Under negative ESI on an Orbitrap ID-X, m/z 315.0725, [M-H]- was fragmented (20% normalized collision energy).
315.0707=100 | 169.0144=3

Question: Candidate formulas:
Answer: C13H16O9 (+1.1 ppm), C11H16ClF3N2O3 (-1.2 ppm), C11H18F2O6S (+1.8 ppm), C19H18Cl2 (+3.9 ppm), C14H18ClFN2OS (-4.6 ppm); 29 CHNOPSFCl formulas within 5 ppm
Question: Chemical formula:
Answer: C13H16O9
Question: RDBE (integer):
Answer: 6
Question: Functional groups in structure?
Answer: ester, phenol, alcohol, benzene ring
Question: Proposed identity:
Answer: Ginnalin C
Question: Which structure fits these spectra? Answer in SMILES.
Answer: O=C(OC1COC(CO)C(O)C1O)c1cc(O)c(O)c(O)c1
Question: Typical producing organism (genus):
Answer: Acer
